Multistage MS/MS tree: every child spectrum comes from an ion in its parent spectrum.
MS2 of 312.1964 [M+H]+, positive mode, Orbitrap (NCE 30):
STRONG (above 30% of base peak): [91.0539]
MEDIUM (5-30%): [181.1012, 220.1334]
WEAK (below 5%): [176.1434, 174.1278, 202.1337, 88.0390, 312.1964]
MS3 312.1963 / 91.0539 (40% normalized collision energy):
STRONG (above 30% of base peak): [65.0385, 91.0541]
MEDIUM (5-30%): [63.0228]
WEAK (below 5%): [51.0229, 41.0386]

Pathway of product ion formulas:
C20H26NO2+, minus C13H19NO2 gives C7H7+
formula	C20H25NO2
name	N,N-dibenzylleucine
smiles	CC(C)CC(C(=O)O)N(Cc1ccccc1)Cc1ccccc1
